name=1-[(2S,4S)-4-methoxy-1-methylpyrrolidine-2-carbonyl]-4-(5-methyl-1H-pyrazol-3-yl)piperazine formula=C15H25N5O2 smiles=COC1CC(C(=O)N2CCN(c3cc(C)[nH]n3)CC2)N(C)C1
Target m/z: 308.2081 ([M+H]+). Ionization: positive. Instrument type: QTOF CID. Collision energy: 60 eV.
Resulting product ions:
MAJOR [30-100%]: 82.066
MODERATE [5-30%]: 114.092, 67.042
MINOR [0-5%]: 80.050
